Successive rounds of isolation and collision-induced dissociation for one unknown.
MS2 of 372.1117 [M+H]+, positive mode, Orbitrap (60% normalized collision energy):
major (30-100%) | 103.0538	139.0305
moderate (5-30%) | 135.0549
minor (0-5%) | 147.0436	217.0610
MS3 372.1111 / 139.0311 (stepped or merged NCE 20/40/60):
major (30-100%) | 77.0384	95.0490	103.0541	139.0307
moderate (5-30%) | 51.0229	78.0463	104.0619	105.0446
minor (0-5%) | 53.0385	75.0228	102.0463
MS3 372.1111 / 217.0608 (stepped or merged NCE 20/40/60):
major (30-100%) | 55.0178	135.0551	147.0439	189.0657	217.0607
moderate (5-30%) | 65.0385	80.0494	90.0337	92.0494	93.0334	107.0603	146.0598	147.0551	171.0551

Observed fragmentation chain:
C19H19ClN3O3+, minus C11H11N3O3 gives C8H8Cl+
C19H19ClN3O3+, minus C8H10ClN gives C11H9N2O3+
Question: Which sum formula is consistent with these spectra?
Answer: C19H18ClN3O3
Question: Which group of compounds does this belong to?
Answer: Organoheterocyclic compounds / Benzisoxazoles
Question: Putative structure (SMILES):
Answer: Clc1ccc(CCNC(=O)CCC(=O)Nc2noc3ccccc23)cc1
Question: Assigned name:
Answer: N-(1,2-BENZOXAZOL-3-YL)-N'-[2-(4-CHLOROPHENYL)ETHYL]BUTANEDIAMIDE
